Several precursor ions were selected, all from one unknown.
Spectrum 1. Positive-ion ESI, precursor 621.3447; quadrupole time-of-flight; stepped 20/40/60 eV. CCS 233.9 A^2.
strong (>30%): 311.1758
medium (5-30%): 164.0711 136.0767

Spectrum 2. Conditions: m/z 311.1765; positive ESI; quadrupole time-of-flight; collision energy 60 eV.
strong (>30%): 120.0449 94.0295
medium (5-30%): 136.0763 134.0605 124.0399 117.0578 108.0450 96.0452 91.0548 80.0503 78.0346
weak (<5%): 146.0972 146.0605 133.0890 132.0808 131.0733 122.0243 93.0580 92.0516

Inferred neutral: 310.1687 from 621.3447 as [2M+H]+, 310.1692 from 311.1765 as [M+H]+
What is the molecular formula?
C19H22N2O2
Interpreted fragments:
from the [2M+H]+ precursor, 311.1758 C19H23N2O2+; 164.0711 C9H10NO2+; 136.0767 C8H10NO+
Q: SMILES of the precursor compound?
C(C)COc1cccnc1C(=O)N1CCc2cc(C)c(C)cc21
Title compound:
5,6-dimethyl-1-(3-propoxypyridine-2-carbonyl)-2,3-dihydro-1H-indole
